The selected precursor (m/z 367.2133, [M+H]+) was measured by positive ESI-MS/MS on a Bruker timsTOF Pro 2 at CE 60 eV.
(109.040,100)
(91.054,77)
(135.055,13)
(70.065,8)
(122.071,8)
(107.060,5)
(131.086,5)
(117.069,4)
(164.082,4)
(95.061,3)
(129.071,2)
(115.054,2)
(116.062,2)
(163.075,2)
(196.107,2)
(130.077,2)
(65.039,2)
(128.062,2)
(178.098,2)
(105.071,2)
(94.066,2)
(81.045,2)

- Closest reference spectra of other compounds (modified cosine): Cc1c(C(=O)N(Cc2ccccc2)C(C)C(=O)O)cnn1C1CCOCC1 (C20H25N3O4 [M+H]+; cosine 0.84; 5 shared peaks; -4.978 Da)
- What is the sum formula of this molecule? C21H26N4O2
- Assign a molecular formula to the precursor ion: C21H27N4O2+
- Fragmentation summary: 135.055 C7H7N2O+; 109.040 C5H5N2O+; 91.054 C7H7+
- How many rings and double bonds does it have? 11
- Structure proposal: Cc1cc(C(=O)N(C)C2CN(C(=O)CC3CC3Cc3ccccc3)C2)[nH]n1
